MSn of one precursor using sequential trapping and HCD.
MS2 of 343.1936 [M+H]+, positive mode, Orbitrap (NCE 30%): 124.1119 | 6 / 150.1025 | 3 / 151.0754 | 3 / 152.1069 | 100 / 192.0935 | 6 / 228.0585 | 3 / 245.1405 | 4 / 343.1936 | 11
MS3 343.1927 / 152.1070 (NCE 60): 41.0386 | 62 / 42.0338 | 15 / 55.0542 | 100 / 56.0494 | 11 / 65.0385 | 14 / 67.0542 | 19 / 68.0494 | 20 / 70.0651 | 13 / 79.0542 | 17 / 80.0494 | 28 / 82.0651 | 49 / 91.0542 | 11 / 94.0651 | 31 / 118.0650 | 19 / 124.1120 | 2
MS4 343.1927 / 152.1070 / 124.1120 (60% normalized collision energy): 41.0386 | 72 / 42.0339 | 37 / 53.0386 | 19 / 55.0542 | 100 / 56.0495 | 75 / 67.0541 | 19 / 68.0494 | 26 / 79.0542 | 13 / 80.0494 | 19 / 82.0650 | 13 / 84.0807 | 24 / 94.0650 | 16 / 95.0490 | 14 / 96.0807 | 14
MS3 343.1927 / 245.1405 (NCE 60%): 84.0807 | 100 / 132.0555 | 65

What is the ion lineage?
C19H24FN4O+, minus C10H10FN3 gives C9H14NO+, minus CO gives C8H14N+
C19H24FN4O+, minus C6H7F gives C13H17N4O+
1. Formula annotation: C19H23FN4O
2. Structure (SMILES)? Cc1cc(NC(=O)C2CCN(C3CC3)CC2)n(-c2ccccc2F)n1
3. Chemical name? 1-cyclopropyl-N-[1-(2-fluorophenyl)-3-methyl-1H-pyrazol-5-yl]piperidine-4-carboxamide
